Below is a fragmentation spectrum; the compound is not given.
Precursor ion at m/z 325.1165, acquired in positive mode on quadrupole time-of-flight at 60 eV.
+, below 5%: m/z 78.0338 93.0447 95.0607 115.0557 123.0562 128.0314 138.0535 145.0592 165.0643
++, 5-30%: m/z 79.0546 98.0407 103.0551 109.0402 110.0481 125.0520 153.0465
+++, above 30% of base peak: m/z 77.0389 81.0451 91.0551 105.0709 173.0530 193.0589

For [M+H]+ the neutral molecule weighs 325.1165 - 1.0073 = 324.1092.
Formula: C16H15F3N2O2, +2.0 ppm, RDBE 9 (one of 63 candidates at 10 ppm).
Assigned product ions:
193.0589 C7H8F3N2O+, loss of C9H8O
165.0643 C6H8F3N2+, loss of C10H8O2
109.0402 C5H5N2O+, loss of C11H11F3O
95.0607 C5H7N2+, loss of C11H9F3O2
93.0447 C5H5N2+, loss of C11H11F3O2
81.0451 C4H5N2+, loss of C12H11F3O2
79.0546 C6H7+, loss of C10H9F3N2O2
77.0389 C6H5+, loss of C10H11F3N2O2; phenyl
Cleaved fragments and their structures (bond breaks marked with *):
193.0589 *Nc1cccn(CC(F)(F)F)c1=O
109.0402 *Nc1cccn(*)c1=O
79.0546 *c1ccccc1
77.0389 *c1ccccc1
Structure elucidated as O=C(CCc1ccccc1)Nc1cccn(CC(F)(F)F)c1=O; its formula is C16H15F3N2O2.
